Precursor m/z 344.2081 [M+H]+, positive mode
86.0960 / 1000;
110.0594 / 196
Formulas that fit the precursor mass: C18H25N5O2 (0.0 ppm), C18H33NOS2 (+1.4 ppm), C15H26FN5O3 (-3.3 ppm), C15H31F2NO3S (+4.5 ppm); 15 CHNOPSFCl formulas within 5 ppm
What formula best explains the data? C18H25N5O2
Give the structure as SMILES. CCN(CC)CC12COCC1CN(C(=O)c1nnn3ccccc13)C2
Which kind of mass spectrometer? Orbitrap ID-X
CE: NCE 60%
